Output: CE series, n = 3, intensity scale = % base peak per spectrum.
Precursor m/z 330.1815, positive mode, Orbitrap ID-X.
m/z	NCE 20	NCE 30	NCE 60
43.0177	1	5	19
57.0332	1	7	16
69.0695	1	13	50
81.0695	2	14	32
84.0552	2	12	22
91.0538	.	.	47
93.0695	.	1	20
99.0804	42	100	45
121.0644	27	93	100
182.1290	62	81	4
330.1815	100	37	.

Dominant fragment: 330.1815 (C18H24N3O3+) at low energy, 121.0644 (C8H9O+) at high energy.
Ion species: [M+H]+. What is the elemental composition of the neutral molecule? C18H23N3O3. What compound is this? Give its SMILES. COc1ccccc1CC(=O)Nc1cnn(CC2CCOCC2)c1.
